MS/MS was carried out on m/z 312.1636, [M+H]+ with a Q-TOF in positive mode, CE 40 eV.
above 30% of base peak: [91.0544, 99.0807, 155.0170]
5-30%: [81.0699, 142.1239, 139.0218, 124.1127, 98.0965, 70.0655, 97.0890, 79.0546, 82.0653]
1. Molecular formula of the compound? C16H25NO3S
2. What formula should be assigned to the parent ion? C16H26NO3S+
3. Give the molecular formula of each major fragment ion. 155.0170 C7H7O2S+, 142.1239 C8H16NO+, 99.0807 C6H11O+, 91.0544 C7H7+, 81.0699 C6H9+
4. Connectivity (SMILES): Cc1ccc(S(=O)(=O)CC(C)NCC2(C)CCCO2)cc1
5. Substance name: [1-(4-methylbenzenesulfonyl)propan-2-yl][(2-methyloxolan-2-yl)methyl]amine
